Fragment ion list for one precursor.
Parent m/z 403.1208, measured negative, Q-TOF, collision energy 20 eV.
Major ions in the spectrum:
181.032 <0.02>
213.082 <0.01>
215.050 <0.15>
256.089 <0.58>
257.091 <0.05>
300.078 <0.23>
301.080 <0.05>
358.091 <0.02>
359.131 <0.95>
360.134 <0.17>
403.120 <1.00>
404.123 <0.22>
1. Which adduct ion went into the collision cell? [M-H]-
2. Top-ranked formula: C22H17FN4O3
3. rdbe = 16
4. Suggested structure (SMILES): c1(-c2ccccc2)nn2c(C3CCC(C(=O)O)C3)nc3cc(F)ccc3c2nc1=O
5. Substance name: 3-{9-fluoro-2-oxo-3-phenyl-2H-[1,2,4]triazino[2,3-c]quinazolin-6-yl}cyclopentane-1-carboxylic acid
